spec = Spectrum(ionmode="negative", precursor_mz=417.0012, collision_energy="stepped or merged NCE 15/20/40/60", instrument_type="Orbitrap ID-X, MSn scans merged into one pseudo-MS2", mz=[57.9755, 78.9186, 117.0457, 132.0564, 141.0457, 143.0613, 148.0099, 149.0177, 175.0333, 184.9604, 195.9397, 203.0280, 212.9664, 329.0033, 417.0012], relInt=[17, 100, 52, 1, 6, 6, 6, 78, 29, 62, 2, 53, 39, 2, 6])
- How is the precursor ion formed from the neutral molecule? [M-H]-
- Neutral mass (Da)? 418.0099
- What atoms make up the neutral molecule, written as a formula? C17H15BrN4O2S
- Proposed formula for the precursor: C17H14BrN4O2S-
- Peak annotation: 212.9664 C7H6BrN2O-; 203.0280 C10H7N2OS-; 175.0333 C9H7N2S-; 149.0177 C7H5N2S-; 148.0099 C7H4N2S-; 141.0457 C9H5N2-; 117.0457 C7H5N2-; 78.9186 Br-
- Are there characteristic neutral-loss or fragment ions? 78.9186 = bromide
- What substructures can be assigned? amide; phenol; thioether; benzene ring; imidazole; aryl bromide
- What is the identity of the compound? KH7
- Elucidated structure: CC(Sc1nc2ccccc2[nH]1)C(=O)NN=Cc1cc(Br)ccc1O
